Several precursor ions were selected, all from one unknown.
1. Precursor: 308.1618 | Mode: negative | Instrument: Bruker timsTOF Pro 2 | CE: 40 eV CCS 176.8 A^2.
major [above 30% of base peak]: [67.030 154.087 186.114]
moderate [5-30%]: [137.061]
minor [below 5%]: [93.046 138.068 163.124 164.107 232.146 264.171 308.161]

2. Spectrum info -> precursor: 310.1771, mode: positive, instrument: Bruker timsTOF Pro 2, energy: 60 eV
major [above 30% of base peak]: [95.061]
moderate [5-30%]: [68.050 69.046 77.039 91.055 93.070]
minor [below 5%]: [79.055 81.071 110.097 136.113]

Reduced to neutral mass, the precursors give 309.1691 from 308.1618 as [M-H]-; 309.1698 from 310.1771 as [M+H]+.
Composition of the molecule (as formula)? C15H23N3O4
What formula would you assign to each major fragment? from the [M+H]+ precursor, 95.061 C5H7N2+; 93.070 C7H9+; 91.055 C7H7+; 77.039 C6H5+; 69.046 C3H5N2+
Best-matching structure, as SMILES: C1C(OC)CCCC1C(NC(=O)C(C)n1cccn1)C(=O)O
